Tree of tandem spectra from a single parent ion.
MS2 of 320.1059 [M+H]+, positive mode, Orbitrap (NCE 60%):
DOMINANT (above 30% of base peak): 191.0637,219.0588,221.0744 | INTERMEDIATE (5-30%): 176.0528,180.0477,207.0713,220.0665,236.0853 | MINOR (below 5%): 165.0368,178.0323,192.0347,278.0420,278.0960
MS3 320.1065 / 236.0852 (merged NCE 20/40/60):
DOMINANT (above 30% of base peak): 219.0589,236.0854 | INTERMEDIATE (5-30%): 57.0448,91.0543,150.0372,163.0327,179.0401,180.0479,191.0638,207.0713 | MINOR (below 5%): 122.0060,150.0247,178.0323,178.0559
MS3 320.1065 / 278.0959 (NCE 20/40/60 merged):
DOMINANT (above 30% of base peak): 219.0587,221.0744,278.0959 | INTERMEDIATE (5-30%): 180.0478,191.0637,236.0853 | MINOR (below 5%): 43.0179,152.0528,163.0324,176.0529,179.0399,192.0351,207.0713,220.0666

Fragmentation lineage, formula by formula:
C15H18N3O3S+, minus C4H4O2 gives C11H14N3OS+
C15H18N3O3S+, minus C2H2O gives C13H16N3O2S+
Formula	C15H17N3O3S
Smiles	CC(=O)N(C(C)=O)n1c(C)nc2sc3c(c2c1=O)CCCC3
